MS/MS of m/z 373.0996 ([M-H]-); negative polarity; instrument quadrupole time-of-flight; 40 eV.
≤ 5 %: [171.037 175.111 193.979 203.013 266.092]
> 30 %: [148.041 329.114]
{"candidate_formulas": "C16H23ClN2O4S (+0.5 ppm), C19H16F2N2O4 (-2.5 ppm), C17H21F3N2S2 (-7.9 ppm), C10H21ClFN6O4P (+9.2 ppm), C18H19N2O5P (+9.9 ppm); 140 CHNOPSFCl formulas within 10 ppm", "formula": "C16H23ClN2O4S", "smiles": "CCCS(=O)(=O)NC1CCN(Cc2cc(C(=O)O)ccc2Cl)CC1"}
